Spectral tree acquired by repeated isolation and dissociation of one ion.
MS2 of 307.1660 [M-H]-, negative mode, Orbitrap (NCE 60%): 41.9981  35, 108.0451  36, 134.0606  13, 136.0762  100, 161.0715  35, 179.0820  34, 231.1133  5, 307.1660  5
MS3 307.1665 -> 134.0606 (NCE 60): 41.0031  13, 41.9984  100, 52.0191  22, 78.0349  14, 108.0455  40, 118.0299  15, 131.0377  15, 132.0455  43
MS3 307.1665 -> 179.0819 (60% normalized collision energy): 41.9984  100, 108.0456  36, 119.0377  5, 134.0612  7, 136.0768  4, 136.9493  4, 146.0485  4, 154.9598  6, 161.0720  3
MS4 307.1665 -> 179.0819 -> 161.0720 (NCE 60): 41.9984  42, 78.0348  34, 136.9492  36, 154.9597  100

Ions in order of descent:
C16H23N2O4- -(C8H15NO3)-> C8H8NO-
C16H23N2O4- -(C7H12O2)-> C9H11N2O2- -(H2O)-> C9H9N2O-
MolecularFormula: C16H24N2O4. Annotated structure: CCc1[nH]c(=O)c(C(=O)NC2(CCO)CCOCC2)cc1C.
